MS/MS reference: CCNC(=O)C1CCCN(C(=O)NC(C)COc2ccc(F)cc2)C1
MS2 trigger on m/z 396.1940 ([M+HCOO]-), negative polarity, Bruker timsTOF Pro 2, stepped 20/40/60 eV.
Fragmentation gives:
(111.0255 100.0)|(350.1889 23.2)|(155.1188 15.0)|(86.0610 2.3)
CCS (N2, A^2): 196.1
